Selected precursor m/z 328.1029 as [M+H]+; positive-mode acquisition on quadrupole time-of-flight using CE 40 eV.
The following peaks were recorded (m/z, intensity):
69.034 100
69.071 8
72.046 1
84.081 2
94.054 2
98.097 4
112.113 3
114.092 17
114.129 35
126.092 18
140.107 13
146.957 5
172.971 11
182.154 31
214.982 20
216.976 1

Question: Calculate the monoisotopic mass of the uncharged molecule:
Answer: 327.0946
Question: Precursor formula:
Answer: C14H23BrN3O+
Question: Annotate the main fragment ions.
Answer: 214.982 C7H8BrN2O+, 182.154 C11H20NO+, 126.092 C7H12NO+, 114.129 C7H16N+, 69.034 C4H5O+
Question: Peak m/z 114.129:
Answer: C7H16N+
Question: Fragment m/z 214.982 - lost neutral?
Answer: C7H15N
Question: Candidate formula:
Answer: C14H22BrN3O
Question: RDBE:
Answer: 5
Question: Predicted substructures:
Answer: amide; pyrazole; aryl bromide
Question: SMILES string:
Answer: CCN(CCC1CC1)C(=O)CC(C)n1cc(Br)cn1
Question: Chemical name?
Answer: 3-(4-bromo-1H-pyrazol-1-yl)-N-(2-cyclopropylethyl)-N-ethylbutanamide
